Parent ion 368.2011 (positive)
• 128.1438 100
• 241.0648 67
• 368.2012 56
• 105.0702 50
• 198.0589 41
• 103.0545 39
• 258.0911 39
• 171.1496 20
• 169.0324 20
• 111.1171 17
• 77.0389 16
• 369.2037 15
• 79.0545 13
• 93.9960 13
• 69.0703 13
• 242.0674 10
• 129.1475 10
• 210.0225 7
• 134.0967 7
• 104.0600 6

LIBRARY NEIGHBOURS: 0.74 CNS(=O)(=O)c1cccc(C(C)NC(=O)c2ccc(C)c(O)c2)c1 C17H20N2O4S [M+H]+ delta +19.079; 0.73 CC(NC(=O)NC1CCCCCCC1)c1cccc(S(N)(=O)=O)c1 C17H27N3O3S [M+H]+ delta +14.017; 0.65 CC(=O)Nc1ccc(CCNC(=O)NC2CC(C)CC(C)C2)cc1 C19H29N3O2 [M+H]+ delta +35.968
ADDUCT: [M+H]+
NEUTRAL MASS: 367.1930
FORMULA: C18H29N3O3S
SMILES: CC1(C)CCC(NC(=O)NC(C)c2cccc(S(=O)(=O)NC)c2)CC1
INSTRUMENT: Bruker timsTOF Pro 2
COLLISION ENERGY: stepped 20/40/60 eV
CCS: 189.8
